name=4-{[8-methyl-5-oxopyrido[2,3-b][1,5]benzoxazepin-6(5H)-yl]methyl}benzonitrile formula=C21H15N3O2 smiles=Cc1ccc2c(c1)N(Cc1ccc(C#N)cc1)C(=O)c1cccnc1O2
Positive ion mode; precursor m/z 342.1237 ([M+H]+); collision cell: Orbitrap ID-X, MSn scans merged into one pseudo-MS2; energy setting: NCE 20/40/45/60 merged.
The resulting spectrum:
strong (>30%): 89.0384 [C7H5+] 116.0493 [C8H6N+] 198.0786 [C12H10N2O+] 225.0658 [C13H9N2O2+] 226.0737 [C13H10N2O2+] 342.1235 [C21H16N3O2+]
medium (5-30%): 63.0228 [C5H3+] 197.0708 [C12H9N2O+]
